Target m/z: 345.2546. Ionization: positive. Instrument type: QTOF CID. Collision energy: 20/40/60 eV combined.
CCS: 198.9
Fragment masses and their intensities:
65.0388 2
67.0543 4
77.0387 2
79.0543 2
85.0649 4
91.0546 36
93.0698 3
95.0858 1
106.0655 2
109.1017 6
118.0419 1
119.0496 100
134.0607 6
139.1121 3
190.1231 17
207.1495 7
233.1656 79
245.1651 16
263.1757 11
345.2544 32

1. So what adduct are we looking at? [M+H]+
2. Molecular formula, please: C21H32N2O2
3. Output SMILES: CCC(C)NC(=O)c1cccc(CNC2CCOC3(CCCC3)C2)c1
